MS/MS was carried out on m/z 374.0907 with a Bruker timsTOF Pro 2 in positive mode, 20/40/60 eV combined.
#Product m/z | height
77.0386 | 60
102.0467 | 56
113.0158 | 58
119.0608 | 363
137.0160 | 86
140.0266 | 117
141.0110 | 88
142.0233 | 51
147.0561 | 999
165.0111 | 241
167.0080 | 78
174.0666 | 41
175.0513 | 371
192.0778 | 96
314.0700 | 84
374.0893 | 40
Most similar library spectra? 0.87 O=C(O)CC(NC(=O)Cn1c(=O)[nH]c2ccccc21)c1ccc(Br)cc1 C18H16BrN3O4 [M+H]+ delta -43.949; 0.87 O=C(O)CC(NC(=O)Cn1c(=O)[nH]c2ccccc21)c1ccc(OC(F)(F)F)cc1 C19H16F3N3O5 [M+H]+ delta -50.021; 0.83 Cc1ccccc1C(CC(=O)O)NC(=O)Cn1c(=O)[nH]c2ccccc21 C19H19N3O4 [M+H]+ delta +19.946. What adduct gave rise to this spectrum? [M+H]+. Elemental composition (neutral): C18H16ClN3O4. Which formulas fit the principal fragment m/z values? 165.0111 C9H6ClO+, 147.0561 C8H7N2O+, 140.0266 C7H7ClN+, 137.0160 C8H6Cl+, 119.0608 C7H7N2+. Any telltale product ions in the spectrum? 77.0386 = phenyl. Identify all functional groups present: carboxylic acid, amide, benzene ring, imidazole, aryl chloride. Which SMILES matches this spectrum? O=C(O)CC(NC(=O)Cn1c(=O)[nH]c2ccccc21)c1cccc(Cl)c1.
